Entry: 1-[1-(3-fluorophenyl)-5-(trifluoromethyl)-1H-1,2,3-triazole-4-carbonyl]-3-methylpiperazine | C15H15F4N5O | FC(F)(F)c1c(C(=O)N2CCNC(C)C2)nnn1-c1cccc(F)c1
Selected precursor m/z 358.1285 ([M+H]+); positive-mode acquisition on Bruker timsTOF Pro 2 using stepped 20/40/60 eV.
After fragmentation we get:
m/z 99.093 intensiteit 0.098 / m/z 146.041 intensiteit 0.102 / m/z 162.035 intensiteit 0.073 / m/z 182.023 intensiteit 0.239 / m/z 187.031 intensiteit 0.099 / m/z 202.028 intensiteit 0.149 / m/z 210.017 intensiteit 0.161 / m/z 212.033 intensiteit 0.271 / m/z 230.024 intensiteit 0.659 / m/z 232.039 intensiteit 0.155 / m/z 301.071 intensiteit 0.068 / m/z 358.129 intensiteit 1.000
Ion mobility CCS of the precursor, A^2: 183.5
